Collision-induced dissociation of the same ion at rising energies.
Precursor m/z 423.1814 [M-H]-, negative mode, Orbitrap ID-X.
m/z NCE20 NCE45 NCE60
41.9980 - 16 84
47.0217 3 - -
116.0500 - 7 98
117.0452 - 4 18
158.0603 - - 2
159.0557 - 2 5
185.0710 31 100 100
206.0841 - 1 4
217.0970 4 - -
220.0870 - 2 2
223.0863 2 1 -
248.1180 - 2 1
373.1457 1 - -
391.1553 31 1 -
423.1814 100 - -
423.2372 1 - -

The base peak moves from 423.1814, C26H23N4O2-, at the lowest energy to 185.0710, C11H9N2O-, at the highest.
- Determine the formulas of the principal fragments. 391.1553 C25H19N4O-; 185.0710 C11H9N2O-; 117.0452 C7H5N2-; 116.0500 C8H6N-; 41.9980 CNO-
- Provide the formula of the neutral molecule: C26H24N4O2
- Which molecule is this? N-[1H-benzimidazol-2-yl(phenyl)methyl]-1-(2-methoxyethyl)-1H-indole-2-carboxamide
- Which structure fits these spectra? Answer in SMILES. c12ccccc1cc(C(=O)NC(c1ccccc1)c1nc3ccccc3[nH]1)n2CCOC
